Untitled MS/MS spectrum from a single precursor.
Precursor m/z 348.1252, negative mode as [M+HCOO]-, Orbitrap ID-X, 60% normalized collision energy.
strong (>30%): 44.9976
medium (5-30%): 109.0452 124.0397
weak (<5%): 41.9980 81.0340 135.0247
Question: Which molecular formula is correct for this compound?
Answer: C17H18FNO3
Question: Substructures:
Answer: amide, alcohol, benzene ring, furan, aryl fluoride
Question: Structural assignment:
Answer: O=C(Cc1ccc(F)cc1)NCC(O)(c1ccco1)C1CC1
